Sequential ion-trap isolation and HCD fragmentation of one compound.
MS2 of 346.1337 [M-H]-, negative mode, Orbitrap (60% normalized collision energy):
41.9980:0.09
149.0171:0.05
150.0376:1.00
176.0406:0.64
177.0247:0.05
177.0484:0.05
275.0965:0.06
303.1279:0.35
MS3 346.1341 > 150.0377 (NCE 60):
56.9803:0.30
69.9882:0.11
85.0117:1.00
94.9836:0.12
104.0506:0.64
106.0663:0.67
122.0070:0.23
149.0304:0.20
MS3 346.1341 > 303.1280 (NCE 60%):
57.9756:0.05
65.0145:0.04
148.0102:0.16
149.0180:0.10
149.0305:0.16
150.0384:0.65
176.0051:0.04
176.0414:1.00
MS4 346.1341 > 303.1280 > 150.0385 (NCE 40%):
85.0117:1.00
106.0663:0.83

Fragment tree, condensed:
C16H20N5O2S- -(C8H12N4O2)-> C8H8NS-
C16H20N5O2S- -(CHNO)-> C15H19N4OS- -(C7H11N3O)-> C8H8NS-
Question: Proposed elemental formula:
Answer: C16H21N5O2S
Question: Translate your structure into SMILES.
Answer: N#Cc1c(NC(=O)CN2CCC(NC(N)=O)C2)sc2c1CCCC2
